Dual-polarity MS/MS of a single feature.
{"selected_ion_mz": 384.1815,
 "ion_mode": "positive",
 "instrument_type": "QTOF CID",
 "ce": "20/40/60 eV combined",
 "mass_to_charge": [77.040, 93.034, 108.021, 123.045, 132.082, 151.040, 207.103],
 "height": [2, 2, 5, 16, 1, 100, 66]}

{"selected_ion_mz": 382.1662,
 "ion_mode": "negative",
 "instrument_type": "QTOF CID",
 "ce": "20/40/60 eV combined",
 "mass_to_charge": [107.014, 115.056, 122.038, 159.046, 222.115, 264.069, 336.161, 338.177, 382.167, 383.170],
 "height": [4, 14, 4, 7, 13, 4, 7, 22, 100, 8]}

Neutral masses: 383.1742 from 384.1815 as [M+H]+; 383.1735 from 382.1662 as [M-H]-.
From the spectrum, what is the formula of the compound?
C22H25NO5
Exercise: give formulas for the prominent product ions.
from the [M+H]+ precursor, 207.103 C12H15O3+, 151.040 C8H7O3+, 123.045 C7H7O2+
Annotated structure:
COc1cc(C(=O)NC2(C(=O)O)Cc3ccccc3C2)ccc1OCC(C)C
